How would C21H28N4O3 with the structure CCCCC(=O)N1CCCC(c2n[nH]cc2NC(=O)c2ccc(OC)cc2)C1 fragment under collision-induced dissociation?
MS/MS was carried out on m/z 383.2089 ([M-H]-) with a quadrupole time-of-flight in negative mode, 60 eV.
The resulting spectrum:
m/z|intensity
92.0251|0.33
93.0335|1.00
146.0247|0.91
163.0988|0.33
187.0733|0.35
224.0703|0.30
228.0772|0.63
299.1529|0.29
Collision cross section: 207.0
